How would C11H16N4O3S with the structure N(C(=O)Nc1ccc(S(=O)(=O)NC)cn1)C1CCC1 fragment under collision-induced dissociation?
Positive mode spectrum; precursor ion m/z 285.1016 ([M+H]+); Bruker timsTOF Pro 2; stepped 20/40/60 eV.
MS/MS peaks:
S above 30% of base peak: 188.050 | M 5-30%: 93.045	94.053	111.056	214.029	285.102 | W below 5%: 78.034	159.023	231.056
